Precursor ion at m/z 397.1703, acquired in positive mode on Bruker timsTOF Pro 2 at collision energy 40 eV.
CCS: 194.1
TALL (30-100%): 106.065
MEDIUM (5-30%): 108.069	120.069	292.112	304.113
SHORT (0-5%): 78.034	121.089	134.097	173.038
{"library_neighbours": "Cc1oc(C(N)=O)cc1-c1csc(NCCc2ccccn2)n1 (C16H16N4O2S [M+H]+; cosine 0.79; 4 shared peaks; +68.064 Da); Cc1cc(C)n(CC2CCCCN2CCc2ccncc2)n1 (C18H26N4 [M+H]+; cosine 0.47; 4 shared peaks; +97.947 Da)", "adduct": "[M+H]+", "neutral_mass": "396.1620", "formula": "C21H24N4O2S", "smiles": "CCN(c1ccccc1)S(=O)(=O)c1ccc(N(C)CCc2ccccn2)nc1"}
